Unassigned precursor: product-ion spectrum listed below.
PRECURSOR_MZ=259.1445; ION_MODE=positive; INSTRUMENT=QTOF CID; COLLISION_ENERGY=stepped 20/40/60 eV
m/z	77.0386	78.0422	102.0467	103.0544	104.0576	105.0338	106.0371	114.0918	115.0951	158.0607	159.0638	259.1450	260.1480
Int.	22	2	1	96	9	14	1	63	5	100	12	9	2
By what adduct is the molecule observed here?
[M+H]+
What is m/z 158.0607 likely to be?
C10H8NO+
To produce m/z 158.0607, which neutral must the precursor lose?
C5H11NO
Are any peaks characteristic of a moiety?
77.0386 = phenyl
Anyone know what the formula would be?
C15H18N2O2
Total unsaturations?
8
Present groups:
tertiary amine; benzene ring; morpholine
Translate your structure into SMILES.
c1ccccc1-c1cnc(CN2CCOCC2C)o1
